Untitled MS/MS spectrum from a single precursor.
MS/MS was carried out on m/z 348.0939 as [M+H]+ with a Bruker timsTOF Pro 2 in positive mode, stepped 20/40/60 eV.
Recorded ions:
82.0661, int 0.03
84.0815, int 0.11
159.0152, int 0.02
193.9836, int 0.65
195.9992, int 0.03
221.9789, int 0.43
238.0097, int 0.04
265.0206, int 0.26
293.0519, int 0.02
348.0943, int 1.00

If [M+H]+ is correct, the neutral compound is 348.0939 - 1.0073 = 347.0866 Da.
Formula: C17H18ClN3OS, +2.1 ppm, RDBE 10 (one of 85 candidates at 10 ppm).
Annotated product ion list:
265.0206 C12H10ClN2OS+, loss of C5H9N
221.9789 C10H5ClNOS+, loss of C7H14N2
195.9992 C9H7ClNS+, loss of C8H12N2O
193.9836 C9H5ClNS+, loss of C8H14N2O
84.0815 C5H10N+, loss of C12H9ClN2OS; tetrahydropyridinium (piperidine type)
Explained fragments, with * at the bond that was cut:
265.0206 *CCN(*)C(=O)c1cnc(-c2ccccc2Cl)s1
221.9789 *C(=O)c1cnc(-c2ccccc2Cl)s1
195.9992 *c1cnc(-c2ccccc2Cl)s1
193.9836 *c1cnc(-c2ccccc2Cl)s1
Identified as O=C(c1cnc(-c2ccccc2Cl)s1)N1CCN2CCC1CC2 (molecular formula C17H18ClN3OS).
